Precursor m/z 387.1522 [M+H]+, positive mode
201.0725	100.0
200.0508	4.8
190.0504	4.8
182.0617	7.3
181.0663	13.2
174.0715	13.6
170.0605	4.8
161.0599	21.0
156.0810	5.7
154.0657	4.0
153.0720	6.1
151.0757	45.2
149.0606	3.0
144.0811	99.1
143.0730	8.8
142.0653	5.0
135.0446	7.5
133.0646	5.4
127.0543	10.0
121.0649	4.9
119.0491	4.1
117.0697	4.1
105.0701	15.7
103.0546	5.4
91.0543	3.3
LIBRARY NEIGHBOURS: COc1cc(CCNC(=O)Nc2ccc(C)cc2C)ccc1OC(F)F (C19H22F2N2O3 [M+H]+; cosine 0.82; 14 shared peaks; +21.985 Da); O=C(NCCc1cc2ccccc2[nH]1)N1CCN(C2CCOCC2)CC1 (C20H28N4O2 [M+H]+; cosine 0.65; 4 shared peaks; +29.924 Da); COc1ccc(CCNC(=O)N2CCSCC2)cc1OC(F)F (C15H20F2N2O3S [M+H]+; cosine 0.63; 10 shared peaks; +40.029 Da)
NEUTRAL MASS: 386.1442
FORMULA: C21H20F2N2O3
FRAGMENTS: 201.0725 C10H11F2O2+, 161.0599 C10H9O2+, 151.0757 C9H11O2+, 144.0811 C10H10N+, 105.0701 C8H9+
SMILES: COc1cc(CCNC(=O)Nc2cccc3ccccc23)ccc1OC(F)F
INSTRUMENT: Bruker timsTOF Pro 2
COLLISION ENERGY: 40 eV
CCS: 187.0
